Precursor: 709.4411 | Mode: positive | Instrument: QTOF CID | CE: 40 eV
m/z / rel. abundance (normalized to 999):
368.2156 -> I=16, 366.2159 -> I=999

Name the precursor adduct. [2M+Na]+
Give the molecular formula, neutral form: C20H29N3O2
Q: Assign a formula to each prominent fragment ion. 366.2159 C20H29N3NaO2+
